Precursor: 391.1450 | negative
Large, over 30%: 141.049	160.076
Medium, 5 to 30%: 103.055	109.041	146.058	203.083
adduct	[M+HCOO]-
candidate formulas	C15H16F2N8 (+0.6 ppm), C17H22N4O2S (+1.3 ppm), C10H25ClFN6O2P (+5.4 ppm), C9H27ClN8S2 (-6.0 ppm); 68 CHNOPSFCl formulas within 10 ppm
formula	C17H22N4O2S
smiles	CNC(=O)c1cccc(CCNC(=O)NC(C)c2csc(C)n2)c1
name	N-methyl-3-[2-({[1-(2-methyl-1,3-thiazol-4-yl)ethyl]carbamoyl}amino)ethyl]benzamide
instrument	Bruker timsTOF Pro 2
collision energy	40 eV
ccs	192.8
